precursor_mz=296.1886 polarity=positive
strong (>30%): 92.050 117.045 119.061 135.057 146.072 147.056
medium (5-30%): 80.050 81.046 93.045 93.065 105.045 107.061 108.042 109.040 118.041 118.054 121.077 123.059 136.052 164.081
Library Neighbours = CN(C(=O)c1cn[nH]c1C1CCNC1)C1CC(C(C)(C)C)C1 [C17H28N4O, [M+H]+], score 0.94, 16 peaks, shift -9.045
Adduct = [M+H]+
Formula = C14H22FN5O
Smiles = N1CCN(C(=O)c2cn[nH]c2C2CCNC2)CC(C)(F)C1
Instrument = Bruker timsTOF Pro 2
Collision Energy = 60 eV
Ccs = 163.4
